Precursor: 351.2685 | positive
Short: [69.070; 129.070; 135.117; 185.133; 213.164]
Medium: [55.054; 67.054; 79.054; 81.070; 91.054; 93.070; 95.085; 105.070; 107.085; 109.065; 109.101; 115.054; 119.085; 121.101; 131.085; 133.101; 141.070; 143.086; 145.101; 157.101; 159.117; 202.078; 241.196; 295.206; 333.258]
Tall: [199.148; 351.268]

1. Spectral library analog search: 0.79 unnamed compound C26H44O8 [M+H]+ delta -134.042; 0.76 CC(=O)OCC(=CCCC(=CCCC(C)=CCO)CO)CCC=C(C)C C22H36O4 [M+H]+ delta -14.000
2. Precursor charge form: [M+H-H2O]+
3. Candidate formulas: C17H38ClFN4O (-0.1 ppm), C25H36O2 (+0.7 ppm), C15H34F2N6O2 (+1.8 ppm), C22H37FO3 (-2.4 ppm), C15H37FN6OS (-4.3 ppm); 11 CHNOPSFCl formulas within 5 ppm
4. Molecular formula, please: C25H36O2
5. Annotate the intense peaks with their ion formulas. 295.206 C21H27O+, 199.148 C15H19+, 109.101 C8H13+, 81.070 C6H9+, 67.054 C5H7+
6. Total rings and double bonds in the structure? 8
7. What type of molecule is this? Prenol lipids / Sesterterpenoids
8. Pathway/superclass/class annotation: Terpenoids; Sesterterpenoids
9. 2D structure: CC(C)=CC=CC(C)C1CCC2(C)CC3C(C)=CC(=O)C3C(CO)=CCC12
10. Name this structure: (6a)-21,21-O-dihydroophiobolin G
11. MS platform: Orbitrap ID-X, MSn scans merged into one pseudo-MS2
12. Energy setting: merged NCE 20/30/40/60
